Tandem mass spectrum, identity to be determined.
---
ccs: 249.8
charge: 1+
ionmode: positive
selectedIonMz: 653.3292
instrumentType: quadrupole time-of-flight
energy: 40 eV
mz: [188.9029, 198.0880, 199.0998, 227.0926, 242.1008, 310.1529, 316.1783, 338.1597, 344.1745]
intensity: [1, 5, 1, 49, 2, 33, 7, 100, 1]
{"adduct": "[2M+Na]+", "formula": "C16H21N5O2", "rdbe": "9", "smiles": "CCc1nnnn1CC(=O)N1CCCC1c1ccc(OC)cc1"}
